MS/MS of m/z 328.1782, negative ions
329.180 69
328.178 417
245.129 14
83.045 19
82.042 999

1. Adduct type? [M-H]-
2. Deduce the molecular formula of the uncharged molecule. C17H23N5O2
3. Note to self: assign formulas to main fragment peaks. 82.042 C3H4N3-
4. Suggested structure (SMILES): Cc1nncn1CCNC(=O)c1ccnc(OC2CCCCC2)c1
5. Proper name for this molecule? 2-(cyclohexyloxy)-N-[2-(3-methyl-4H-1,2,4-triazol-4-yl)ethyl]pyridine-4-carboxamide
6. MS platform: Bruker timsTOF Pro 2
7. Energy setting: stepped 20/40/60 eV
8. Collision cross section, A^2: 194.1
